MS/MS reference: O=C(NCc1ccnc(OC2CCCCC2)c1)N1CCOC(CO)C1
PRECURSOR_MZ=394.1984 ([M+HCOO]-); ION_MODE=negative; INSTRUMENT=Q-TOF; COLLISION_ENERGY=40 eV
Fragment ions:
high: 231.114 [C13H15N2O2-]
mid: 80.051 [C5H6N-] 86.062 [C4H8NO-] 176.108 [C11H14NO-] 348.191 [C18H26N3O4-]
low: 71.014 [C3H3O2-] 96.044 [C5H6NO-] 116.071 [C5H10NO2-] 121.042 [C6H5N2O-] 312.171 [C18H22N3O2-]
CCS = 200.3
